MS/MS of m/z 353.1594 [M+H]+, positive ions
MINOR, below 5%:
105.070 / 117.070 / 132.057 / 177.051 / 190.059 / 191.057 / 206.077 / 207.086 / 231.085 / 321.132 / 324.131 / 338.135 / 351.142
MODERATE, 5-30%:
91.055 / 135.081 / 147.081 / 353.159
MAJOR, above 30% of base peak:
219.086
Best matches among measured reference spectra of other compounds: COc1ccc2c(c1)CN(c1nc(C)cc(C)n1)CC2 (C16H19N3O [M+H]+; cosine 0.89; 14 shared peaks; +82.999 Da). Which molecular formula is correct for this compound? C17H19F3N4O. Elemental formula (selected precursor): C17H20F3N4O+. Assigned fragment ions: 219.086 C8H10F3N4+; 207.086 C7H10F3N4+; 147.081 C10H11O+; 135.081 C9H11O+; 91.055 C7H7+. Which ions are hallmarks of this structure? 91.055 = benzyl/tropylium. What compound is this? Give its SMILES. c12ccc(OC)cc1CN(c1nc(N(C)C)cc(C(F)(F)F)n1)CC2. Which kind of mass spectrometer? Bruker timsTOF Pro 2. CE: 40 eV. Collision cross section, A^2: 182.3.
